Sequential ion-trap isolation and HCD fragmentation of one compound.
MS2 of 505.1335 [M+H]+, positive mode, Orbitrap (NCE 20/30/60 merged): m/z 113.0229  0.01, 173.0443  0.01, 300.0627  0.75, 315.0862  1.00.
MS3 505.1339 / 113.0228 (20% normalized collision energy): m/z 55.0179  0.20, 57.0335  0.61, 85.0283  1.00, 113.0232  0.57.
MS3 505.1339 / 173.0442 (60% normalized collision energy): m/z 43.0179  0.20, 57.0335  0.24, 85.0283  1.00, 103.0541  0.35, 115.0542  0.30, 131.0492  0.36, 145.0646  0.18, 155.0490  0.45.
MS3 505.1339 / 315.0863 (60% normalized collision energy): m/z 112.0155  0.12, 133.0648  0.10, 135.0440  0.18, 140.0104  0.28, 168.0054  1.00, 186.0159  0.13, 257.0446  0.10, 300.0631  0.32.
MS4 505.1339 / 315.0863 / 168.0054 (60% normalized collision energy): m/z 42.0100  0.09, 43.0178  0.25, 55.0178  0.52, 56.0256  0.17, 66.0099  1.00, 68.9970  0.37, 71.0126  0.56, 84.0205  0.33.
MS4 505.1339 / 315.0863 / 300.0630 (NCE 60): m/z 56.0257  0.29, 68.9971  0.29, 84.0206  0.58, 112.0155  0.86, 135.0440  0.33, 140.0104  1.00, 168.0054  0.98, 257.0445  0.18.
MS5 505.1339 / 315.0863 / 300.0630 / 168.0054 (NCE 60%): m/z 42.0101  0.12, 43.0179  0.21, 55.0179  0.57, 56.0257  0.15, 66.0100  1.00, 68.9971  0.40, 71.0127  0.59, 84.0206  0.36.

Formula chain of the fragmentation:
C24H25O12+, minus C19H20O9 gives C5H5O3+
C24H25O12+, minus C17H16O7 gives C7H9O5+
C24H25O12+, minus C7H10O6 gives C17H15O6+, minus CH3 gives C16H12O6+
- Molecular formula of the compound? C24H24O12
- To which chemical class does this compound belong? Phenylpropanoids and polyketides / Flavonoids
- Biosynthetic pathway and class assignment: Shikimates and Phenylpropanoids > Flavonoids > Flavones
- Output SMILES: COC(=O)C1OC(Oc2cc3oc(-c4ccc(OC)cc4)cc(=O)c3c(O)c2OC)C(O)C(O)C1O
- So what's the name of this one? Comanthosid A
- Has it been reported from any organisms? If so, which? Comanthosphace japonica
